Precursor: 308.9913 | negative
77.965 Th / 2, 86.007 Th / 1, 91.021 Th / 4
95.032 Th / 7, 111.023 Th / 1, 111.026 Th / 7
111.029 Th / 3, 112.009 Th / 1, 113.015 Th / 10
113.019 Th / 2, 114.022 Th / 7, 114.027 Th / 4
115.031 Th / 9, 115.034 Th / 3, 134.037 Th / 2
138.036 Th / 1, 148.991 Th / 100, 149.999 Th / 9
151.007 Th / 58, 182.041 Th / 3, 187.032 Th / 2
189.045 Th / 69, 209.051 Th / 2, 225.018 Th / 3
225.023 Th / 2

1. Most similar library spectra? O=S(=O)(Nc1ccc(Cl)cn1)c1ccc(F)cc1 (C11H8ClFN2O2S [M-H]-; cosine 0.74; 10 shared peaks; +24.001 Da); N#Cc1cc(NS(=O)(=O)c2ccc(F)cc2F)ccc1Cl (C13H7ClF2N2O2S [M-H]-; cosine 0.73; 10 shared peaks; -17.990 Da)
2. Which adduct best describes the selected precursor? [M-H]-
3. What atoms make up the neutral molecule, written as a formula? C13H8ClFN2O2S
4. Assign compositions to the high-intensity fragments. 151.007 C7H4ClN2-; 148.991 C7H2ClN2-; 115.031 C7H3N2-; 114.022 C7H2N2-; 113.015 C7HN2-; 95.032 C6H4F-
5. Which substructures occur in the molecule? aniline nitrogen; nitrile; sulfonamide; benzene ring; aryl fluoride; aryl chloride
6. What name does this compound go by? N-(4-chloro-3-cyanophenyl)-2-fluorobenzene-1-sulfonamide
7. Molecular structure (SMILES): N#Cc1cc(NS(=O)(=O)c2ccccc2F)ccc1Cl
8. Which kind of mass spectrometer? Bruker timsTOF Pro 2
9. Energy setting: 60 eV
10. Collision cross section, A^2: 162.1
